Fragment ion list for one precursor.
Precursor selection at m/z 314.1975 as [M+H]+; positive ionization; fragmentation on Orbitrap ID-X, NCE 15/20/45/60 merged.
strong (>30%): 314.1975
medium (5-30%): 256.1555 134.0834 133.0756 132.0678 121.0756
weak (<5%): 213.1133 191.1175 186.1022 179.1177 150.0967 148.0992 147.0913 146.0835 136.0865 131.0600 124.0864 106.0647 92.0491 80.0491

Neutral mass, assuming [M+H]+: 314.1975 - 1.0073 = 313.1902 Da.
At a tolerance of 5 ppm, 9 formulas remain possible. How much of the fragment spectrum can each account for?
C17H23N5O -0.1 ppm, 97%
C9H25ClFN9 -1.0 ppm, 24%
C14H24FN5O2 -3.8 ppm, 90%
C12H23F4N5 +4.0 ppm, 42%
C17H23N5O (-0.1 ppm, RDBE 9) gives the best fit to the product ions.
Which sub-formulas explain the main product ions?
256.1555 C14H18N5+, loss of C3H6O
186.1022 C11H12N3+, loss of C6H12N2O
148.0992 C9H12N2+, loss of C8H12N3O
136.0865 C7H10N3+, loss of C10H14N2O
134.0834 C8H10N2+, loss of C9H14N3O
133.0756 C8H9N2+, loss of C9H15N3O
132.0678 C8H8N2+, loss of C9H16N3O
121.0756 C7H9N2+, loss of C10H15N3O
92.0491 C6H6N+, loss of C11H18N4O
We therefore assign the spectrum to Cc1cnc(NCc2ccnc(N3CCOC(C)C3)c2)nc1C, a compound of formula C17H23N5O.
This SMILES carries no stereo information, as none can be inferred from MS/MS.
